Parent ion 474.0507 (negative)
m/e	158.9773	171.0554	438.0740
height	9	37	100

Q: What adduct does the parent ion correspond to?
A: [M+Cl]-
Q: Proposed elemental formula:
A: C19H16F3N3O4S
Q: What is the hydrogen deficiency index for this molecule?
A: 12
Q: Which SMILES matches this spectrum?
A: O=c1ccc(-c2ccccc2)nn1CCNS(=O)(=O)c1ccc(OC(F)(F)F)cc1
Q: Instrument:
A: Orbitrap ID-X
Q: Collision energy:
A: NCE 20%
